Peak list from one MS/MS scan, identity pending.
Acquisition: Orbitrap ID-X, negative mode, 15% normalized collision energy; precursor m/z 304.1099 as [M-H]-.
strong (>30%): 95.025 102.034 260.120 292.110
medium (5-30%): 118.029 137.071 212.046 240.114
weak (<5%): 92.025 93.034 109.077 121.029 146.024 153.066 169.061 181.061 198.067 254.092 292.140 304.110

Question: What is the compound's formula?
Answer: C15H16FN3O3
Question: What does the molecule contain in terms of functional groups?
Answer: carboxylic acid; amide; benzene ring; pyrazole; aryl fluoride
Question: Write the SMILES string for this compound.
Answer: CC(C)n1ccc(C(=O)NC(C(=O)O)c2ccccc2F)n1
